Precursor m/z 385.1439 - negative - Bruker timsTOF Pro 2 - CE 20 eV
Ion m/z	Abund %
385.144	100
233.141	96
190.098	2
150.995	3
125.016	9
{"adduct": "[M-H]-", "neutral_mass": "386.1510", "precursor_ion": "C20H22ClN4O2-", "fragments": "233.141 C12H17N4O-; 125.016 C7H6Cl-", "formula": "C20H23ClN4O2", "rdbe": "11", "groups": "amide; benzene ring; piperazine; pyrazole; aryl chloride", "smiles": "N1(C(=O)c2[nH]nc3c2CCCC3)CCN(C(=O)Cc2ccc(Cl)cc2)CC1"}
